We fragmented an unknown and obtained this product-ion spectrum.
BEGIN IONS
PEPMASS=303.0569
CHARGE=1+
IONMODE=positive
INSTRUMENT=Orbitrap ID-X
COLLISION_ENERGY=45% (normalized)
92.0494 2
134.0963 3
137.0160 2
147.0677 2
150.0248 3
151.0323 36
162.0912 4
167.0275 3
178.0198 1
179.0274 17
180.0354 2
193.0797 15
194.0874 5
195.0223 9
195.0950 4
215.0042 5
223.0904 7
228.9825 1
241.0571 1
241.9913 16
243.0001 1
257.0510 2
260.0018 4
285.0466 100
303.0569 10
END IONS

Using [M+H]+, the arithmetic 303.0569 - 1.0073 gives 302.0496 Da for M.
Neutral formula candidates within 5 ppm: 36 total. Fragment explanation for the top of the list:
C9H9F2N6O2P +1.2 ppm, 69%
C12H15ClN2O3S +1.4 ppm, 91%
C11H15N2O4PS +2.0 ppm, 98%
C11H17Cl2FO4 +2.8 ppm, 93%
The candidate C11H15N2O4PS wins on explained fragment intensity; error +2.0 ppm, RDBE 6.
Peak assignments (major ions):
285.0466 C11H14N2O3PS+, loss of water (H2O)
241.9913 C8H7N2O3PS+, loss of C3H9O
223.0904 C11H15N2OS+, loss of metaphosphoric acid (HO3P)
194.0874 C10H14N2S+, loss of CH2O4P
193.0797 C10H13N2S+, loss of CH3O4P
179.0274 C8H7N2OS+, loss of C3H9O3P
151.0323 C7H7N2S+, loss of C4H9O4P
Assigned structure CC(C)Cc1sc(N)nc1-c1ccc(P(=O)(O)O)o1; molecular formula C11H15N2O4PS.
So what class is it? Azoles / Thiazoles
